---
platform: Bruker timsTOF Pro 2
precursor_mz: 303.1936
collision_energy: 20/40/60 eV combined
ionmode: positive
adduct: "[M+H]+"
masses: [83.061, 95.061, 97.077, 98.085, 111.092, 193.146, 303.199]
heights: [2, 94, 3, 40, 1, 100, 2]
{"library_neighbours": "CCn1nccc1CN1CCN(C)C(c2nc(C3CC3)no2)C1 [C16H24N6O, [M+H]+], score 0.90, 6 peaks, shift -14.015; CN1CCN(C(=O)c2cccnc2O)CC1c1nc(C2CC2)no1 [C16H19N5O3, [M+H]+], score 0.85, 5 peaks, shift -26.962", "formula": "C15H22N6O", "precursor_ion": "C15H23N6O+", "smiles": "N1(Cc2ccnn2C)CCN(C)C(c2nc(C3CC3)no2)C1"}
